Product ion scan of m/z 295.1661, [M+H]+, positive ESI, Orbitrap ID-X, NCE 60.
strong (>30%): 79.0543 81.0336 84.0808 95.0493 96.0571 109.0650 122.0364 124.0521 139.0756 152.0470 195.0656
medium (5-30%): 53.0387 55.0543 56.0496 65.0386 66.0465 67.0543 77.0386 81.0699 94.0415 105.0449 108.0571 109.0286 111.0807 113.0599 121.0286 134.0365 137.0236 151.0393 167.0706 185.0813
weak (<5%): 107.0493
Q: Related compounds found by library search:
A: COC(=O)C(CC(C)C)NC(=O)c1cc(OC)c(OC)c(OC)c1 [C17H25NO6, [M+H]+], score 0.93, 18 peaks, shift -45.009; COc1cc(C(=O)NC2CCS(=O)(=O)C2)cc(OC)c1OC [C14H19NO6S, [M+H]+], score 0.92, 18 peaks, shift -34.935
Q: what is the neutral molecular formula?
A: C15H22N2O4
Q: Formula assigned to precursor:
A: C15H23N2O4+
Q: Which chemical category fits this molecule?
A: Benzenoids > Phenol ethers > Anisoles
Q: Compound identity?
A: troxipide
Q: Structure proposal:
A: COc1cc(C(=O)NC2CCCNC2)cc(OC)c1OC
